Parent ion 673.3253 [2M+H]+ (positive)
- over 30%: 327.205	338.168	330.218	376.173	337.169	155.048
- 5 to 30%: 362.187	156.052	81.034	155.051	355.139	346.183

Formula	C19H20N4O2
Precursor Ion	C38H41N8O4+
Smiles	COC1CC(c2nncn2C)N(C(=O)c2cccc3ccccc23)C1
Instrument	Bruker timsTOF Pro 2
Collision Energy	stepped 20/40/60 eV
Ccs	250.9
